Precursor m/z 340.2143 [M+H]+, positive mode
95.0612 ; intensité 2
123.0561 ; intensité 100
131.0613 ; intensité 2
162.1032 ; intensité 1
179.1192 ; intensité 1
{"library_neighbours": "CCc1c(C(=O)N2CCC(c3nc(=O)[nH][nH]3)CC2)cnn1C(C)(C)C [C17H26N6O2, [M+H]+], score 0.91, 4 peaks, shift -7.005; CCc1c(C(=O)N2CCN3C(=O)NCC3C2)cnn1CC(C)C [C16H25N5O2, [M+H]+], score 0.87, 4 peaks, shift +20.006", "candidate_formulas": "C11H27ClFN9 (+2.4 ppm), C19H25N5O (+3.3 ppm), C13H27F2N5O3 (-3.5 ppm); 20 CHNOPSFCl formulas within 10 ppm", "formula": "C19H25N5O", "fragments": "123.0561 C6H7N2O+", "smiles": "CCc1c(C(=O)N(C)Cc2nc3ccccc3[nH]2)cnn1C(C)(C)C", "name": "N-[(1H-1,3-benzodiazol-2-yl)methyl]-1-tert-butyl-5-ethyl-N-methyl-1H-pyrazole-4-carboxamide", "instrument": "Bruker timsTOF Pro 2", "collision_energy": "40 eV", "ccs": "189.2"}
